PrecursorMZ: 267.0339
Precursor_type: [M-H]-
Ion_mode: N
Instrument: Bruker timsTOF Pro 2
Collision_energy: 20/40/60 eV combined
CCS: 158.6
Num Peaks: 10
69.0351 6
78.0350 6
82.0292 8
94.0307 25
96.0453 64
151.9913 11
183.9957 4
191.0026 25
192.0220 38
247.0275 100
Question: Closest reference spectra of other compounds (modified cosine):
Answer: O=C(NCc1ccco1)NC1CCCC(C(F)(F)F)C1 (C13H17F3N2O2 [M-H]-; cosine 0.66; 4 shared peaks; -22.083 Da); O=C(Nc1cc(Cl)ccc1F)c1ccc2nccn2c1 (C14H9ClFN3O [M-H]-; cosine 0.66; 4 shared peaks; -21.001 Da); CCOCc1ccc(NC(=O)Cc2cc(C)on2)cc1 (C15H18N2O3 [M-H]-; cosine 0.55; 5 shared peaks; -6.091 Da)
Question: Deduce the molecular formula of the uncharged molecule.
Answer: C12H10ClFN2O2
Question: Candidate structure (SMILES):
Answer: Cc1cc(CC(=O)Nc2ccc(Cl)cc2F)no1
